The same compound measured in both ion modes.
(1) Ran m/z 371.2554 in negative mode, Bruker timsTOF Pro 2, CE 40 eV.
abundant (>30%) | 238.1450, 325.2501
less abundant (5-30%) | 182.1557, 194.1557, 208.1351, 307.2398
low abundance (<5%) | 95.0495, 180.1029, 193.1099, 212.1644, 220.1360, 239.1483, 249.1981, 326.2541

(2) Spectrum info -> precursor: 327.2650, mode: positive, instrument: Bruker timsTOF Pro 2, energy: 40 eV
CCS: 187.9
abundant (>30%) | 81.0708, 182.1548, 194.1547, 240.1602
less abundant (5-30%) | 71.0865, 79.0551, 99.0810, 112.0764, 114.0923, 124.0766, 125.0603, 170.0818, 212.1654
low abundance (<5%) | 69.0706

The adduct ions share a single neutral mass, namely 326.2572 from 371.2554 as [M+HCOO]-; 326.2577 from 327.2650 as [M+H]+.
Formula: C18H34N2O3
Fragments: from the [M+H]+ precursor, 240.1602 C13H22NO3+, 194.1547 C12H20NO+, 182.1548 C11H20NO+, 81.0708 C6H9+, 71.0865 C5H11+
Smiles: CC(C)(C)CNC(=O)CC1(C(=O)NCC(C)(C)C)CCOCC1
